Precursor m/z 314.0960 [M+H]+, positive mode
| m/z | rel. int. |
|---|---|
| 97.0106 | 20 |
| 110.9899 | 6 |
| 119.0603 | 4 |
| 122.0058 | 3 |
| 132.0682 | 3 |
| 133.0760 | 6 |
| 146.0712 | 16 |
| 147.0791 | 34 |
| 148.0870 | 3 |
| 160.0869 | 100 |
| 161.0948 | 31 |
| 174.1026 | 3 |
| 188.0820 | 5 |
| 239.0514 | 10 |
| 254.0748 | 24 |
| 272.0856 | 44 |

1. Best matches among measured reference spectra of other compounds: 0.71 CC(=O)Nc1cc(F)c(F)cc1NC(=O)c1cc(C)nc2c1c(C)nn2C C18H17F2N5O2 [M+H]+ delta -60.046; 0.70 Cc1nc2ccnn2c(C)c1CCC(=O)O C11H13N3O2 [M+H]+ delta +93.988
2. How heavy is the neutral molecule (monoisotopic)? 313.0885
3. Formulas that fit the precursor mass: C16H15N3O2S (+0.7 ppm), C24H11N (-1.4 ppm), C15H17ClFNO3 (+2.0 ppm), C10H18Cl2FN5O (+4.7 ppm); 25 CHNOPSFCl formulas within 5 ppm
4. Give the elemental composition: C16H15N3O2S
5. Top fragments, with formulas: 272.0856 C14H14N3OS+; 254.0748 C14H12N3S+; 161.0948 C9H11N3+; 160.0869 C9H10N3+; 147.0791 C8H9N3+
6. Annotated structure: CC(=O)N=c1n(C)c2ccccc2n1CC(=O)c1cccs1
7. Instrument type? Orbitrap ID-X
8. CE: 60% (normalized)
